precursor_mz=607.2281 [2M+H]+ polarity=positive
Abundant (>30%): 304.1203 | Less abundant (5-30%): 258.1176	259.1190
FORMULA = C16H17NO5
INSTRUMENT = Bruker timsTOF Pro 2
COLLISION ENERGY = 20 eV
CCS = 218.6
